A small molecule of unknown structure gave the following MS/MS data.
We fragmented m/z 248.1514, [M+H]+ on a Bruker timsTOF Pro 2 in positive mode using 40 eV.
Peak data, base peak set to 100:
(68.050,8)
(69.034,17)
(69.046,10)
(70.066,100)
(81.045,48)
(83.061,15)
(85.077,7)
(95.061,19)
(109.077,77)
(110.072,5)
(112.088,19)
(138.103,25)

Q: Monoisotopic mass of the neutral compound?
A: 247.1433
Q: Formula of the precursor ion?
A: C12H18N5O+
Q: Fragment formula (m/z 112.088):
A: C5H10N3+
Q: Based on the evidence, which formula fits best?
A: C12H17N5O
Q: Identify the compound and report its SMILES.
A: CC(Cn1cccn1)NCc1noc(C2CC2)n1
